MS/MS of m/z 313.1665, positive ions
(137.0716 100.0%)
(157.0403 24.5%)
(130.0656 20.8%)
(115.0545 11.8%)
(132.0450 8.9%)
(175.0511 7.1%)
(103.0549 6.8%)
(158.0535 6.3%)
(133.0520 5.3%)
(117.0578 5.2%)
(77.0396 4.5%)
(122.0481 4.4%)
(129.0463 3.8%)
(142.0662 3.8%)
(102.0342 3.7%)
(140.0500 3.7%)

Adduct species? [M+H]+. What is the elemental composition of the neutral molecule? C17H20N4O2. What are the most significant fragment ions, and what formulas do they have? 175.0511 C9H7N2O2+, 157.0403 C9H5N2O+, 137.0716 C7H9N2O+, 132.0450 C8H6NO+, 130.0656 C9H8N+, 117.0578 C8H7N+, 115.0545 C9H7+, 103.0549 C8H7+. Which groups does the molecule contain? amide, benzene ring, pyrazole. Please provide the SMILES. Cc1nn(C)c(C)c1C(=O)N1CCCc2c(C(N)=O)cccc21. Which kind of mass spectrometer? Bruker timsTOF Pro 2. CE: 60 eV. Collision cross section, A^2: 175.1.
